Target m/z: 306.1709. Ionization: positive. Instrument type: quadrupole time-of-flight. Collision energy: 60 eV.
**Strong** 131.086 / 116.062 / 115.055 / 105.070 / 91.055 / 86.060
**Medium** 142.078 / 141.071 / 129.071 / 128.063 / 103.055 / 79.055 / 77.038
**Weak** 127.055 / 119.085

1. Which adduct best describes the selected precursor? [M+H]+
2. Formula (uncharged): C17H23NO4
3. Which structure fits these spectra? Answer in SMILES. Cc1ccc(CCCCC(=O)N2CCOCC2C(=O)O)cc1
